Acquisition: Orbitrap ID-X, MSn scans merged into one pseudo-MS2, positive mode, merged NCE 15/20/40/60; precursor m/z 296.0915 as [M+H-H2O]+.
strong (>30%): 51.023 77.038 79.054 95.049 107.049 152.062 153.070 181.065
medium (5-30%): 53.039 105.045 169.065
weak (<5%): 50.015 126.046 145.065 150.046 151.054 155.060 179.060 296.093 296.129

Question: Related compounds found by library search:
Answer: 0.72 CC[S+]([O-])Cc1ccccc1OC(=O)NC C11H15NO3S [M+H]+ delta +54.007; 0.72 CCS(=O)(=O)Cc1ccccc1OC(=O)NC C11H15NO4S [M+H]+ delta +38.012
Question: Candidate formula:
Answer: C17H15NO5
Question: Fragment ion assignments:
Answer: 107.049 C7H7O+, 95.049 C6H7O+, 79.054 C6H7+, 77.038 C6H5+, 53.039 C4H5+, 51.023 C4H3+
Question: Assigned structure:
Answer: O=C(NCCC(O)c1ccco1)c1cc(=O)c2ccccc2o1
